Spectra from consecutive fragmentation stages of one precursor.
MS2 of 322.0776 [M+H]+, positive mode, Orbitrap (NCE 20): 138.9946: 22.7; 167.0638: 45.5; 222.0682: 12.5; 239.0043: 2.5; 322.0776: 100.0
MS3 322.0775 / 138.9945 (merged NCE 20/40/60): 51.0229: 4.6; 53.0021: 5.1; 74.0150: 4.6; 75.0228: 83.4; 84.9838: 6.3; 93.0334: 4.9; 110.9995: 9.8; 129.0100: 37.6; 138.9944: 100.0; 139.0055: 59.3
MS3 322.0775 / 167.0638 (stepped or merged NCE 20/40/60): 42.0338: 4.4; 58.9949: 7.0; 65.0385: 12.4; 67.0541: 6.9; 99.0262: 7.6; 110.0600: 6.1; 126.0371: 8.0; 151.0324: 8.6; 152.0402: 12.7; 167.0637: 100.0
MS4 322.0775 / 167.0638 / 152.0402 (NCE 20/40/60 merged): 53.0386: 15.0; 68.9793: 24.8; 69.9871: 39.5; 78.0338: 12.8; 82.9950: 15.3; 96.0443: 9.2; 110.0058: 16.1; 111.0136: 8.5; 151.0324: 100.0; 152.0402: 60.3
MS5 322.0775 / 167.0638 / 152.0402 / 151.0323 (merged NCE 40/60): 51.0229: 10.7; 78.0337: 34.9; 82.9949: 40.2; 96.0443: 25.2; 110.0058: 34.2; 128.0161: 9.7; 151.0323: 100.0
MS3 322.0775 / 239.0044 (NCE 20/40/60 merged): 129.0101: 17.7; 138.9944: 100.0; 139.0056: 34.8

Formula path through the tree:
C15H17ClN3OS+, minus C8H13N3S gives C7H4ClO+
C15H17ClN3OS+, minus C7H6ClNO gives C8H11N2S+, minus CH3 gives C7H8N2S+, minus H gives C7H7N2S+
What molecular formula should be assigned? C15H16ClN3OS. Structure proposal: Cc1nnc(C2CCCN(C(=O)c3ccc(Cl)cc3)C2)s1.
